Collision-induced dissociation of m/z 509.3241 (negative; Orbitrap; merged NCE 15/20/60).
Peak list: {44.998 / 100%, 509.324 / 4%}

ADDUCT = [M+HCOO]-
FORMULA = C27H40N6O
SMILES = CCCNc1cc(N2CCC(CCC(=O)NC3CCN(Cc4ccccc4)CC3)CC2)ncn1
